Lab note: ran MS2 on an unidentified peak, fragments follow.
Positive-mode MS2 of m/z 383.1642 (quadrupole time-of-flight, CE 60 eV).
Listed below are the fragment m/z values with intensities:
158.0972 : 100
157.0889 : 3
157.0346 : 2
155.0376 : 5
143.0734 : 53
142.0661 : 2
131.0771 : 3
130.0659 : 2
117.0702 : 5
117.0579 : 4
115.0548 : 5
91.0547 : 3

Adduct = [M+H]+
Formula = C21H23ClN4O
Groups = amide, benzene ring, pyridine, indole, piperazine, aryl chloride
Smiles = CC(C(=O)N1CCN(c2ccc(Cl)cn2)CC1)c1cn(C)c2ccccc12
